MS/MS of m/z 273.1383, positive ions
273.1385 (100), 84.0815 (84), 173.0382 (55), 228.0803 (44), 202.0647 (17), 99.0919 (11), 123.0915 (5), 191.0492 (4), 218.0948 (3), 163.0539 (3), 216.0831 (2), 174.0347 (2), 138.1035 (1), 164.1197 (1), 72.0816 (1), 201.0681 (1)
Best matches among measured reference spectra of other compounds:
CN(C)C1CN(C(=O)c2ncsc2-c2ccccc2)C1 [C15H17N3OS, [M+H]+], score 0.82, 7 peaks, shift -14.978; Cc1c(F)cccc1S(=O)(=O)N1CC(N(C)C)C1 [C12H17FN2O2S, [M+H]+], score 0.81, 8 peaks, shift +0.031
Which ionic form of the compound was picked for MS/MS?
[M+H]+
Formula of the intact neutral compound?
C11H20N4O2S
Interpreted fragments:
228.0803 C9H14N3O2S+, 202.0647 C7H12N3O2S+, 173.0382 C6H9N2O2S+, 99.0919 C5H11N2+, 84.0815 C5H10N+
Name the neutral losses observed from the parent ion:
C2H7N (dimethylamine or ethylamine) to 228.0803
Structural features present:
tertiary amine, sulfonamide, imidazole
Annotated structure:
CCn1cc(S(=O)(=O)N2CC(N(C)C)C2)nc1C
Any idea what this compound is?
1-[(1-ethyl-2-methyl-1H-imidazol-4-yl)sulfonyl]-N,N-dimethylazetidin-3-amine
MS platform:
Bruker timsTOF Pro 2
CE:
20 eV
Collision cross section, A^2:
162.7
